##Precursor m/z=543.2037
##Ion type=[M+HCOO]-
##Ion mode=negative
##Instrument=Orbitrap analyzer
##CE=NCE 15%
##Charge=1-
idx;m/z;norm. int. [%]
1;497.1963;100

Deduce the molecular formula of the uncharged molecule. C32H26N4O2. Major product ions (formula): 497.1963 C32H25N4O2-. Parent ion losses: CH2O2 (formic acid from the adduct) to 497.1963. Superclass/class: Benzene and substituted derivatives / Anilides. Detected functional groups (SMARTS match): amide; benzene ring; imidazole. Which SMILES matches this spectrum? Cc1nc2c([nH]1)CCN(C(=O)c1ccc(NC(=O)c3ccccc3-c3ccccc3)cc1)c1ccccc1-2. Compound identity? Conivaptan.
